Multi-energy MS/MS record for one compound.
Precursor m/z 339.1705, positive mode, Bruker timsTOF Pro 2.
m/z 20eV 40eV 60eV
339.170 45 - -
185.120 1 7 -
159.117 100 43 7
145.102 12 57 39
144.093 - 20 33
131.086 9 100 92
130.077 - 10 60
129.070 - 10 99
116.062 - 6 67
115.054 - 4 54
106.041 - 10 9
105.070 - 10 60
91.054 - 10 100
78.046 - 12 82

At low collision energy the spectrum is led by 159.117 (C12H15+); at high energy, 91.054 (C7H7+) takes over.
Q: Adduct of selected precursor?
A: [M+H]+
Q: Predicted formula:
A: C20H22N2O3
Q: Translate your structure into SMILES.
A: O=[N+]([O-])c1ccc(CNC(=O)C2(c3cc(C)cc(C)c3)CCC2)cc1
